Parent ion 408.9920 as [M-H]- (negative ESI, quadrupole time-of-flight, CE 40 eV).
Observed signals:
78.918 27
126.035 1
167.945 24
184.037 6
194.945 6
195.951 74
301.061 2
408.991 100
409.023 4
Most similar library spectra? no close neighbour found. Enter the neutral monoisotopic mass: 409.9990. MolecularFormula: C16H10BrF3N4O. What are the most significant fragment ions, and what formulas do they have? 195.951 C6H3BrN3-, 184.037 C9H5F3N-, 78.918 Br-. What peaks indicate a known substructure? 78.918 = bromide. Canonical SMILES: c12[nH]nnc1cc(Br)cc2C(=O)N1CCc2c1cccc2C(F)(F)F.
